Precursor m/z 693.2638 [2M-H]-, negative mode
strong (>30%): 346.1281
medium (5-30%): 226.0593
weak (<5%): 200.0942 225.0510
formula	C17H16F3N5
fragments	346.1281 C17H15F3N5-
name	[(2-methylpyridin-3-yl)methyl][(4H-1,2,4-triazol-3-yl)[3-(trifluoromethyl)phenyl]methyl]amine
smiles	Cc1ncccc1CNC(c1cccc(C(F)(F)F)c1)c1nnc[nH]1
instrument	Bruker timsTOF Pro 2
collision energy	stepped 20/40/60 eV
ccs	275.5
